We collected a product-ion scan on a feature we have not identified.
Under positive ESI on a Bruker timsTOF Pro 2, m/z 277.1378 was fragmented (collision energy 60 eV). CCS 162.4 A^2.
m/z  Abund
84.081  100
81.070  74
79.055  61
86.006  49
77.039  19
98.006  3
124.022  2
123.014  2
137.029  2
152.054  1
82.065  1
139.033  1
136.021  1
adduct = [M+H]+
formula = C15H20N2OS
smiles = O=C(C1CC=CCC1)N1CCCCC1c1nccs1
